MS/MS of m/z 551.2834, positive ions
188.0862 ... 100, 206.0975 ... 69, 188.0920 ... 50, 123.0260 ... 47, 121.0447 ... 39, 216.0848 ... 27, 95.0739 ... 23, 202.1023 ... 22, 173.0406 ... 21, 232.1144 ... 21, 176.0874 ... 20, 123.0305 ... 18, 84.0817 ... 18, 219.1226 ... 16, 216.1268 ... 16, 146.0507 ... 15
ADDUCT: [2M+Na]+
FORMULA: C14H20N2O3
PRECURSOR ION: C28H40N4NaO6+
SMILES: CC(C)C1CN(C(=O)c2ncccc2O)CCCO1
NAME: 2-[2-(propan-2-yl)-1,4-oxazepane-4-carbonyl]pyridin-3-ol
INSTRUMENT: Bruker timsTOF Pro 2
COLLISION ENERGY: 60 eV
CCS: 224.4
